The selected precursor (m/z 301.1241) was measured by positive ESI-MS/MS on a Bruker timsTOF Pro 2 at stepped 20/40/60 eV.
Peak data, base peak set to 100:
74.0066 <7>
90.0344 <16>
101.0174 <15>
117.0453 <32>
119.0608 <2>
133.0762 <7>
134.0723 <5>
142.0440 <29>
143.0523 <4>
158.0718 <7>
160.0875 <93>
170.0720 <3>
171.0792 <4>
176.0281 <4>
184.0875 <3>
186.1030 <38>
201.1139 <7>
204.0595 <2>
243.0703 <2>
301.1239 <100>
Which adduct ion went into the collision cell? [M+H]+
State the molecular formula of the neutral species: C14H16N6S
Give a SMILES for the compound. Cc1nsc(N2CCN(c3cc(C#N)cc(C)n3)CC2)n1
